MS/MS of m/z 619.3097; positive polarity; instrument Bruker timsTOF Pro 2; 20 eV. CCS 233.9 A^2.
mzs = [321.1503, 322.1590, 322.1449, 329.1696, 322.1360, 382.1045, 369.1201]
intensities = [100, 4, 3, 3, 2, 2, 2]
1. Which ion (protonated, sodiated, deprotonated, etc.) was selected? [2M+Na]+
2. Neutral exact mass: 298.1605
3. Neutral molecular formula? C14H20F2N4O
4. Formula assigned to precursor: C28H40F4N8NaO2+
